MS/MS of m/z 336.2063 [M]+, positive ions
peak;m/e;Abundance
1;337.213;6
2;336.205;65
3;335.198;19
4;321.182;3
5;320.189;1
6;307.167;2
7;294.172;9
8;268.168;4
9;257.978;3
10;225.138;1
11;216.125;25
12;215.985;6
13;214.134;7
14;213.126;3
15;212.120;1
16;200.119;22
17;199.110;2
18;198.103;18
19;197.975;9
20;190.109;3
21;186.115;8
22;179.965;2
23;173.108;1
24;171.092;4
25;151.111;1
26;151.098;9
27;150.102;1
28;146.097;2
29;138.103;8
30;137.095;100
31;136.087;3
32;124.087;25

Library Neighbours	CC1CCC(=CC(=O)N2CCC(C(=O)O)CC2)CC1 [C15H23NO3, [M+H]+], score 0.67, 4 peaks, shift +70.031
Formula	C19H24N6
Groups	benzene ring, pyrazole
Smiles	Cc1ccc(C)c(-n2ncc(NCc3nnc4n3CCCC4)c2C)c1
Name	1-(2,5-dimethylphenyl)-5-methyl-N-({5H,6H,7H,8H-[1,2,4]triazolo[4,3-a]pyridin-3-yl}methyl)-1H-pyrazol-4-amine
Instrument	Orbitrap ID-X
Collision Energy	20% (normalized)
